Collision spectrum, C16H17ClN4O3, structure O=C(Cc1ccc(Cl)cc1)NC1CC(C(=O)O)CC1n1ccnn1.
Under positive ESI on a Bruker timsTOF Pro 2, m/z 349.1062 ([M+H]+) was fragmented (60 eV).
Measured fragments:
dominant (30-100%): [125.016, 82.066]
intermediate (5-30%): [128.072, 110.060, 80.051]
minor (0-5%): [168.090, 89.041]
